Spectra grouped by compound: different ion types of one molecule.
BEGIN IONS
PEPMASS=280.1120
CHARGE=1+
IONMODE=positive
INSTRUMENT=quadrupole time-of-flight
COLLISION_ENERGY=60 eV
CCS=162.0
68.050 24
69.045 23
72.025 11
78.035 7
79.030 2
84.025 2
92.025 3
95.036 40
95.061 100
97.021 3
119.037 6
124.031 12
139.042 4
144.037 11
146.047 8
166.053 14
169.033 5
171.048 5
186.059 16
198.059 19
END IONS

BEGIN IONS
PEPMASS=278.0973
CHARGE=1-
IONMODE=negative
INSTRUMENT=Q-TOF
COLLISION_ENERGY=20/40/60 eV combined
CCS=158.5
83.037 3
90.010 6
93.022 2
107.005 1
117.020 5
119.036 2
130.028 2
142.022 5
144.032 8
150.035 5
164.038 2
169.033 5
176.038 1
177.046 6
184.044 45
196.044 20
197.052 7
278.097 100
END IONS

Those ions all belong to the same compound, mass 279.1047 from 280.1120 as [M+H]+, 279.1046 from 278.0973 as [M-H]-.
Formula	C11H11F2N7
Fragments	from the [M-H]- precursor, 197.052 C7H5F2N5-; 196.044 C7H4F2N5-; 184.044 C6H4F2N5-; 177.046 C7H4FN5-; 144.032 C6H2N5-
Smiles	FC(F)c1cc(NCCc2cc[nH]n2)n2ncnc2n1
